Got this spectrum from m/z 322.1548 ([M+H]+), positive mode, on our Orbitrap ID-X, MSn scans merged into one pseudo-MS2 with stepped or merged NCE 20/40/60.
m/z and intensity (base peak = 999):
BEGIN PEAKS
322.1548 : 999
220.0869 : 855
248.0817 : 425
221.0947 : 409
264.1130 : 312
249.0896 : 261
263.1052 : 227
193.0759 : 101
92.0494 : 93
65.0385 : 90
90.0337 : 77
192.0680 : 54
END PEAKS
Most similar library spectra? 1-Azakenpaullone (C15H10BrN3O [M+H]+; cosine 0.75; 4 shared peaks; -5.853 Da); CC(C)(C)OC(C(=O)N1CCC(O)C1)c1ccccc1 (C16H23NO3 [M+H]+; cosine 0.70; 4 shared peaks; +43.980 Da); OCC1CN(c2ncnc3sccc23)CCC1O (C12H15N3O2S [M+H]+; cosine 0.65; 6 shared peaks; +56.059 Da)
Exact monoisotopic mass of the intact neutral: 321.1477
Formula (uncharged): C19H19N3O2
Main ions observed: 264.1130 C16H14N3O+; 248.0817 C15H10N3O+; 221.0947 C14H11N3+; 220.0869 C14H10N3+; 65.0385 C5H5+
Identify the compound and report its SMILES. COc1ccc(-c2cn3c4ccccc4nc3n2CCCO)cc1
Compound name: 3-[2-(4-methoxyphenyl)-1H-imidazo[1,2-a]benzimidazol-1-yl]-1-propanol
